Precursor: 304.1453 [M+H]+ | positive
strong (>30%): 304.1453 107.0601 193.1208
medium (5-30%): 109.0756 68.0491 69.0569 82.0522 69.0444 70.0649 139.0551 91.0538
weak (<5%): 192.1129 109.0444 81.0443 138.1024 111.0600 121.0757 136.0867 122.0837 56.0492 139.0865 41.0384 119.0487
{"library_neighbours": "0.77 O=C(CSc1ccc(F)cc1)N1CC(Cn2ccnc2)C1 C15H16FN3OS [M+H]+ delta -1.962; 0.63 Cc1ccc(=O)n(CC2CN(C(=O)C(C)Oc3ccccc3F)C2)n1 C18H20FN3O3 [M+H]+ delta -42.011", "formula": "C16H18FN3O2", "precursor_ion": "C16H19FN3O2+", "fragments": "193.1208 C10H15N3O+, 109.0756 C6H9N2+, 107.0601 C6H7N2+", "smiles": "CC(Oc1ccccc1F)C(=O)N1CC(Cn2ccnc2)C1", "instrument": "Orbitrap ID-X", "collision_energy": "stepped or merged NCE 20/30/60"}
